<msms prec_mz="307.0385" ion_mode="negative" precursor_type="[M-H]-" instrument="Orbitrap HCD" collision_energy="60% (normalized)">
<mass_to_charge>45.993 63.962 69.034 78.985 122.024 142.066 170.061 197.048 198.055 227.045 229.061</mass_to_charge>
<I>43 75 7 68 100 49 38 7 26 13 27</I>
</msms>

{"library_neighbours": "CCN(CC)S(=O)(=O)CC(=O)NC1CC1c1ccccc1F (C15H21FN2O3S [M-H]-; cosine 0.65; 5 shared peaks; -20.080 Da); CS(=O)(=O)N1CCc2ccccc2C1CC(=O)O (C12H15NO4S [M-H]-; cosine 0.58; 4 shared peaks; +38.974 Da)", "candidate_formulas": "C8H19Cl2N2O4P (-0.6 ppm), C8H12F4N2O4S (+1.3 ppm), C16H9ClN4O (-2.3 ppm), C13H12N2O5S (-3.0 ppm); 41 CHNOPSFCl formulas within 5 ppm", "formula": "C13H12N2O5S", "fragments": "170.061 C11H8NO-, 122.024 C6H4NO2-, 78.985 CH3O2S-, 63.962 O2S-, 45.993 NO2-", "rdbe": "9", "class": "Benzenoids > Benzene and substituted derivatives > Diphenylethers", "smiles": "CS(=O)(=O)Nc1ccc([N+](=O)[O-])cc1Oc1ccccc1", "name": "nimesulide"}
